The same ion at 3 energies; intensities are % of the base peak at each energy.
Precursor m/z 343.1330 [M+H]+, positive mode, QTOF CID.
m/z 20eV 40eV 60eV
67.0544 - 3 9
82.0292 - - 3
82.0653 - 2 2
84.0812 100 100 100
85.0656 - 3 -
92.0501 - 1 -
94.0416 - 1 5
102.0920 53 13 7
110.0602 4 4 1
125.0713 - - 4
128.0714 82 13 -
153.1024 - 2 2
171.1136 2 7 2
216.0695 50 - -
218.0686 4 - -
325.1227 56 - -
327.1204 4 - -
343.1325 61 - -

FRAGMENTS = 325.1227 C15H21N2O4S+, 216.0695 C9H14NO3S+, 128.0714 C6H10NO2+, 102.0920 C5H12NO+, 84.0812 C5H10N+
FORMULA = C15H22N2O5S
SMILES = CS(=O)(=O)c1ccc(OCCNC(=O)N2CCCC(O)C2)cc1
